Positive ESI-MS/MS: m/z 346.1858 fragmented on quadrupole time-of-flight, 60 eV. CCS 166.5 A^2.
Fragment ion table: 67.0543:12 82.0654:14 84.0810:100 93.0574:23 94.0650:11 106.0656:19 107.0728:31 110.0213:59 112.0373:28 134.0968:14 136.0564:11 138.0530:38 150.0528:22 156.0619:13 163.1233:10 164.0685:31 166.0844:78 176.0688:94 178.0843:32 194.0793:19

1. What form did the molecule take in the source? [M+H]+
2. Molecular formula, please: C15H22F3N5O
3. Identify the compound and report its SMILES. O=C(C1CCN(CC(F)(F)F)CC1)N1CCCC1Cn1ccnn1
